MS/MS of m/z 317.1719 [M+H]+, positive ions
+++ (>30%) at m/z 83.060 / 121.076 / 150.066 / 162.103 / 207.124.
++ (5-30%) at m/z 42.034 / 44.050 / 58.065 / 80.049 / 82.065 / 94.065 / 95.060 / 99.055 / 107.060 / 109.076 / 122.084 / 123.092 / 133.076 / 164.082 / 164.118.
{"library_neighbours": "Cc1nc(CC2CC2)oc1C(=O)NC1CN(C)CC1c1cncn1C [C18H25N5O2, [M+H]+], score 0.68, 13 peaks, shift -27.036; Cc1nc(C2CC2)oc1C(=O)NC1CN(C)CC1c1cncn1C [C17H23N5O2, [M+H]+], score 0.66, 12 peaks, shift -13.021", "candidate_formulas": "C15H20N6O2 (-0.5 ppm), C12H24ClF3N4 (+1.5 ppm), C9H26Cl2N8 (-3.6 ppm), C10H20F4N6O (+3.6 ppm); 15 CHNOPSFCl formulas within 5 ppm", "formula": "C15H20N6O2", "fragments": "150.066 C7H8N3O+; 121.076 C7H9N2+; 83.060 C4H7N2+", "rdbe": "9", "groups": "amide, tertiary amine, pyrrolidine, imidazole", "smiles": "CN1CC(NC(=O)c2nc(C3CC3)no2)C(c2cncn2C)C1", "name": "3-cyclopropyl-N-[(3S,4R)-1-methyl-4-(1-methyl-1H-imidazol-5-yl)pyrrolidin-3-yl]-1,2,4-oxadiazole-5-carboxamide", "instrument": "Orbitrap ID-X", "collision_energy": "NCE 60"}
